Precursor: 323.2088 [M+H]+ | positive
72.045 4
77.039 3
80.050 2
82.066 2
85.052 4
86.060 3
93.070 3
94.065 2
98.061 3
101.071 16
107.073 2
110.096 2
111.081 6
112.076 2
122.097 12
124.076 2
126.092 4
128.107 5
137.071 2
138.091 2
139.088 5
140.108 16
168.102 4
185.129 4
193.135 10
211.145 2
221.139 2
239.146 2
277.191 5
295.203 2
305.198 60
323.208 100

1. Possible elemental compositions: C16H26N4O3 (+3.2 ppm), C14H23FN8 (-4.5 ppm), C15H30O7 (+7.4 ppm), C21H26N2O (-9.3 ppm); 17 CHNOPSFCl formulas within 10 ppm
2. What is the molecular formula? C16H26N4O3
3. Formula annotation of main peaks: 305.198 C16H25N4O2+; 168.102 C9H14NO2+; 140.108 C8H14NO+; 139.088 C7H11N2O+; 128.107 C7H14NO+; 122.097 C8H12N+; 111.081 C7H11O+; 72.045 C3H6NO+
4. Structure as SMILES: CC(C)C(O)Cc1cn(CC(=O)N2CCOCC2C2CC2)nn1
5. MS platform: Bruker timsTOF Pro 2
6. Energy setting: 20/40/60 eV combined
7. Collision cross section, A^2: 184.4
